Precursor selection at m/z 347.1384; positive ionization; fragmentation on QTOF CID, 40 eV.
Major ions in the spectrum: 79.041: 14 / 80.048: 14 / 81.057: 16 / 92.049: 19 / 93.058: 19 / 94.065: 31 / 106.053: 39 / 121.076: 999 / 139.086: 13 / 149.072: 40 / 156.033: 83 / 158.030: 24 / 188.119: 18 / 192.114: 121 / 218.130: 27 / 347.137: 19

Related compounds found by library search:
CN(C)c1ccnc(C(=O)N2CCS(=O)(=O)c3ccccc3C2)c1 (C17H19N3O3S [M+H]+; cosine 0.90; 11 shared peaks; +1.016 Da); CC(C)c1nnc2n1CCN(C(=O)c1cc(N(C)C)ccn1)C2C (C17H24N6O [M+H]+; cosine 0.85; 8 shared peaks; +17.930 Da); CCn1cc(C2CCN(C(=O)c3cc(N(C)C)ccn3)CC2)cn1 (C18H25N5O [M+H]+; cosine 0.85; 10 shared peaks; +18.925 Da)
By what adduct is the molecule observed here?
[M+H]+
Formula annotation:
C16H19ClN6O
Structure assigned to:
2-[4-(5-chloropyrimidin-4-yl)piperazine-1-carbonyl]-N,N-dimethylpyridin-4-amine
Canonical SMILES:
CN(C)c1ccnc(C(=O)N2CCN(c3ncncc3Cl)CC2)c1
